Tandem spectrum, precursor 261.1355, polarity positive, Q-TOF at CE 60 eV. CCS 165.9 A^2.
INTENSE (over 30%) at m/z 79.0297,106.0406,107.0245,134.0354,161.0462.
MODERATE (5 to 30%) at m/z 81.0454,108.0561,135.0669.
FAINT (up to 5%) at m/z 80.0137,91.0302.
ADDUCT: [M+H]+
FORMULA: C13H16N4O2
SMILES: CC(O)(C(=O)Nc1ccc2nncn2c1)C1CCC1
